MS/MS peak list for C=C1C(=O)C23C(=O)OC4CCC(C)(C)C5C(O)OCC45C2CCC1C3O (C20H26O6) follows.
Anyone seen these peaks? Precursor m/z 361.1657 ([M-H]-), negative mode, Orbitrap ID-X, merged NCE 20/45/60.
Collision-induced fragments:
dominant, > 30 % | 361.166 [C20H25O6-]
intermediate, 5–30 % | 287.165 [C18H23O3-]	269.153 [C18H21O2-]	123.044 [C7H7O2-]
